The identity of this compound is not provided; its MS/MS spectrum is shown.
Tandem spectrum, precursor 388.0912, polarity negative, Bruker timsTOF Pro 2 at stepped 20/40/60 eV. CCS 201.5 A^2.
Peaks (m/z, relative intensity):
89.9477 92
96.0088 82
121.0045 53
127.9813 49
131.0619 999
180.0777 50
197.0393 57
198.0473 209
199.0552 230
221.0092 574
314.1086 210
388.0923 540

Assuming [M-H]-, subtracting the adduct gives 388.0912 + 1.0073 = 389.0985 Da for the neutral.
Only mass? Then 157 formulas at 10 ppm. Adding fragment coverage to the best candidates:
C14H20N3O8P -0.8 ppm, 96%
C10H16F4N7O3P -0.9 ppm, 96%
C17H19N5O2S2 +1.2 ppm, 100%
C14H15ClF3N7O +1.6 ppm, 96%
C13H15F3N7O2P +2.0 ppm, 96%
Given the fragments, C17H19N5O2S2 is the most plausible formula (+1.2 ppm; RDBE 11).
Annotated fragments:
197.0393 C8H9N2O2S-, loss of C9H9N3S
131.0619 C8H7N2-, loss of C9H11N3O2S2
121.0045 C5HN2O2-, loss of C12H17N3S2
96.0088 C4H2NO2-, loss of C13H16N4S2
Suggested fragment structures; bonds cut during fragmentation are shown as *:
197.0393 *SCC(=O)Nc1cc(C(C)C)no1
121.0045 *CC(=O)Nc1cc(*)no1
Candidate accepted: Cc1ccccc1Nc1nnc(SCC(=O)Nc2cc(C(C)C)no2)s1, C17H19N5O2S2.
